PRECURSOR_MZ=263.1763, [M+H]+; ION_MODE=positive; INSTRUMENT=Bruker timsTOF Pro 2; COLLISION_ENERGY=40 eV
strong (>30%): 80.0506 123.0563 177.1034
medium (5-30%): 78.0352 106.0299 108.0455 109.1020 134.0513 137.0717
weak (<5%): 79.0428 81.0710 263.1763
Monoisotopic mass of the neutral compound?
262.1681
What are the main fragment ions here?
177.1034 C10H13N2O+, 123.0563 C6H7N2O+, 80.0506 C5H6N+
Proposed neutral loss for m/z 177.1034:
C5H10O
Best-fit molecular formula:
C15H22N2O2
Structure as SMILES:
N(C(=O)c1cccnc1)C1C(C)(C)C(OC)C1(C)C
